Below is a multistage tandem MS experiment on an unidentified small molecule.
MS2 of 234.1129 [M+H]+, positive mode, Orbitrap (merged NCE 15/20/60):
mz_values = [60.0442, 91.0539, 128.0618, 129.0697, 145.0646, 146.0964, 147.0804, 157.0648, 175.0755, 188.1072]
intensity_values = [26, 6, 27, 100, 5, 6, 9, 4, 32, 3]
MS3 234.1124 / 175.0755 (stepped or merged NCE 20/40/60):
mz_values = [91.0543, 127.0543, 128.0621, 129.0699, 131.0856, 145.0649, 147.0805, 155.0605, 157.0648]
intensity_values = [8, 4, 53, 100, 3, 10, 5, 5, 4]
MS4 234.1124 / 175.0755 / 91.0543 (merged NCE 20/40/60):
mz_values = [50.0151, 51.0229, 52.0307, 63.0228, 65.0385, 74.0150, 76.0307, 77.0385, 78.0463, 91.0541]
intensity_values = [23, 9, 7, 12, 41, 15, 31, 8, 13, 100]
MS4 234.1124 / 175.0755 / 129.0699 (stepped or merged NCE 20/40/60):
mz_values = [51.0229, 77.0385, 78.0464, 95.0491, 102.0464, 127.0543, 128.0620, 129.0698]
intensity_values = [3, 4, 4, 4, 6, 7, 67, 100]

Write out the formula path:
C13H16NO3+, minus C2H5NO gives C11H11O2+, minus C4H4O2 gives C7H7+
C13H16NO3+, minus C2H5NO gives C11H11O2+, minus CH2O2 gives C10H9+
formula: C13H15NO3
class: Benzenoids > Naphthalenes
smiles: c1cccc2c1CCCC2(NC(C)=O)C(=O)O
